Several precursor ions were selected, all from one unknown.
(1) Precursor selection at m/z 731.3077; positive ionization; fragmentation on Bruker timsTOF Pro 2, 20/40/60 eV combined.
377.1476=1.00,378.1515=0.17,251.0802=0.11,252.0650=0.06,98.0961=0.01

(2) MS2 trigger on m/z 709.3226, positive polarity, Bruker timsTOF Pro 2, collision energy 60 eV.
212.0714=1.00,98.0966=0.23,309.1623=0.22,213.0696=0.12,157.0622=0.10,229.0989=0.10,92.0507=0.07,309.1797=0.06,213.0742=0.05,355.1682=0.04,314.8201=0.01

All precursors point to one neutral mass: 354.1592 from 731.3077 as [2M+Na]+; 354.1577 from 709.3226 as [2M+H]+.
- State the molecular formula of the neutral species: C20H22N2O4
- Key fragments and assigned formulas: from the [2M+H]+ precursor, 229.0989 C13H13N2O2+; 212.0714 C13H10NO2+; 98.0966 C6H12N+; 92.0507 C6H6N+
- Structure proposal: O=C(NC1(C(=O)O)CCCCC1)c1cccc(OCc2cccnc2)c1
